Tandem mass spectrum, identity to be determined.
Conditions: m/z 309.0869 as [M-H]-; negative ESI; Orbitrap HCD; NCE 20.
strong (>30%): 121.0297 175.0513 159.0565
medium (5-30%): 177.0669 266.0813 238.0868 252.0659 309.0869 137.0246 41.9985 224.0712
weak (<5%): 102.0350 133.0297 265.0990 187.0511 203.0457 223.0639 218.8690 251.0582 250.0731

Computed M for [M-H]-: 309.0869 + 1.0073 = 310.0942
Filtering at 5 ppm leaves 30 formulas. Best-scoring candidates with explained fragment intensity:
C11H15N6O3P -0.5 ppm, 98%
C12H15ClN6O2 -1.0 ppm, 98%
C17H14N2O4 -3.8 ppm, 99%
C8H16FN6O4P -4.2 ppm, 99%
Tie-break: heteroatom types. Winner C17H14N2O4 (-3.8 ppm, RDBE 12); runner-up C8H16FN6O4P needs more element kinds.
Fragment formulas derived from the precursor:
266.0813 C16H12NO3-, loss of isocyanic acid (CHNO)
177.0669 C9H9N2O2-, loss of C8H4O2
175.0513 C9H7N2O2-, loss of C8H6O2
159.0565 C9H7N2O-, loss of C8H6O3
121.0297 C7H5O2-, loss of C10H8N2O2
Candidate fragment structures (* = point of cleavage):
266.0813 *c1ccccc1C(=O)N(C)C1(*)OC1c1cccc(O)c1
177.0669 *C(=O)Nc1ccccc1C(=O)N(*)C
175.0513 *C(=O)Nc1ccccc1C(=O)N(*)C
121.0297 *OC(*)c1cccc(O)c1
How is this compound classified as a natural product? Alkaloids / Anthranilic acid alkaloids
Found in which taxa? Penicillium sclerotiorum, Penicillium hirsutum and 2 more
Solution: (-)-Cyclopenol (C17H14N2O4), SMILES CN1C(=O)c2ccccc2NC(=O)C12OC2c1cccc(O)c1.
Heads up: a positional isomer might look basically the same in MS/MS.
